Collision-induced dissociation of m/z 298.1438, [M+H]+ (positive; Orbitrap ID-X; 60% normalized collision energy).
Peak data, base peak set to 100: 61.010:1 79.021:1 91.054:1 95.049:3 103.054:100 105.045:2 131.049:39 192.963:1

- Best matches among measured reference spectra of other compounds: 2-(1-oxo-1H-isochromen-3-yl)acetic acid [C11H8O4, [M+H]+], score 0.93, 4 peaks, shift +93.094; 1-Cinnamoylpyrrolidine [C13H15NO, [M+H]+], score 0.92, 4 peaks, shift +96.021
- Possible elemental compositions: C18H19NO3 (+0.1 ppm), C9H21FN5O3P (-0.3 ppm), C12H25Cl2N3O (-3.2 ppm), C15H20FNO4 (-3.7 ppm), C13H28ClNS2 (+4.6 ppm); 15 CHNOPSFCl formulas within 5 ppm
- So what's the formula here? C18H19NO3
- PRECURSOR_FORMULA: C18H20NO3+
- Major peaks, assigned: 131.049 C9H7O+, 103.054 C8H7+, 95.049 C6H7O+
- How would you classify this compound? Phenylpropanoids and polyketides > Cinnamic acids and derivatives > Cinnamic acid amides
- Contained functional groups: amide, alcohol, methoxy, benzene ring
- So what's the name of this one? (-)-aegeline
- Top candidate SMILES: COc1ccc(C(O)CNC(=O)C=Cc2ccccc2)cc1
